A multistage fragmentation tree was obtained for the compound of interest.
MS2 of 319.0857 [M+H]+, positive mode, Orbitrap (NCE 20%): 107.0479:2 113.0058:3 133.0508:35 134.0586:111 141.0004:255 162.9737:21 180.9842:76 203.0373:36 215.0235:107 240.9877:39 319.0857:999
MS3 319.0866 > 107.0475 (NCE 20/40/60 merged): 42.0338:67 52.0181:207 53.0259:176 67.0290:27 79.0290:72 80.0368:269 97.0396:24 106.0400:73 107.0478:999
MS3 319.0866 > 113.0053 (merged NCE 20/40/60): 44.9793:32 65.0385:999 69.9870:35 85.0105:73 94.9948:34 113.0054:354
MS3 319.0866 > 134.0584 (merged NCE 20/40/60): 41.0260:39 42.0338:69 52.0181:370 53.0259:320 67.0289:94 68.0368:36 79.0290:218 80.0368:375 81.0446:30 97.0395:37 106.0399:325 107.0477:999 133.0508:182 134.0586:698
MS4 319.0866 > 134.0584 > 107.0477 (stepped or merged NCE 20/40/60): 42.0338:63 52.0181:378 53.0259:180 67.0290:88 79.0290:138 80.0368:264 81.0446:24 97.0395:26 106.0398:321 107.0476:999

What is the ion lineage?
C14H15N4O3S+ -(C9H10N4O2)-> C5H5OS+
C14H15N4O3S+ -(C8H9O3S)-> C6H6N4+ -(CHN)-> C5H5N3+
Q: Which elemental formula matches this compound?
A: C14H14N4O3S
Q: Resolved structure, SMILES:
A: CCOc1ccccc1S(=O)(=O)Nc1cnc2ccnn2c1
